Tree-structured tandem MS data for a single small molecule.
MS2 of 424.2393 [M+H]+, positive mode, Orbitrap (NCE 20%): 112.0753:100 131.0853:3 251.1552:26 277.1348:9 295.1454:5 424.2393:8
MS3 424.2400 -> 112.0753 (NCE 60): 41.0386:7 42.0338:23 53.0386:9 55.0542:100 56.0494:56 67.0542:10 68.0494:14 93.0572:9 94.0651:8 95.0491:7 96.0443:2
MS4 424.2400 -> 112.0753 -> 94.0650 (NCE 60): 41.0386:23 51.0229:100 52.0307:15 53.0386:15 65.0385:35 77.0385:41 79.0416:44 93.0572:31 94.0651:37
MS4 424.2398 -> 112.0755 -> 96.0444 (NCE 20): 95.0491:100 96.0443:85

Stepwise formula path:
C25H31FN3O2+ -(C19H21FN2O)-> C6H10NO+ -(H2O)-> C6H8N+
C25H31FN3O2+ -(C19H21FN2O)-> C6H10NO+ -(CH4)-> C5H6NO+
Question: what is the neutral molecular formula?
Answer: C25H30FN3O2
Question: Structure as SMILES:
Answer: Cc1ccc(CNC(=O)C2CCN(C(=O)NC3CC(c4ccccc4)C3)CC2)cc1F
